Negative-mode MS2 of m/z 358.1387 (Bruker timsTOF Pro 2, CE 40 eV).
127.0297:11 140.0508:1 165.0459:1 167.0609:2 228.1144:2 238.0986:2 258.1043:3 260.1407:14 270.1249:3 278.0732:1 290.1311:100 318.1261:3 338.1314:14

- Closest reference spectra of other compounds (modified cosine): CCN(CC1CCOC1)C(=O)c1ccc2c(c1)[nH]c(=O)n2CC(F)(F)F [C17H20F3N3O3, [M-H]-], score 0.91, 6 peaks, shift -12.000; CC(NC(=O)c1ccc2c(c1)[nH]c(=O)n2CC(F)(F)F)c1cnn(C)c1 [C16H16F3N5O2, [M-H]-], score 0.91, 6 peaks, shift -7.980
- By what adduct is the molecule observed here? [M-H]-
- Candidate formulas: C16H20F3N3O3 (+0.8 ppm), C13H30ClN3O2S2 (-2.3 ppm), C14H17F4N7 (-6.1 ppm), C10H23ClFN7O4 (-6.8 ppm); 71 CHNOPSFCl formulas within 10 ppm
- Identify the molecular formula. C16H20F3N3O3
- Fragmentation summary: 338.1314 C16H18F2N3O3-; 290.1311 C15H17FN3O2-; 260.1407 C14H18N3O2-
- Any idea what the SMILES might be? CCN(CC(C)OC)C(=O)c1ccc2c(c1)[nH]c(=O)n2CC(F)(F)F
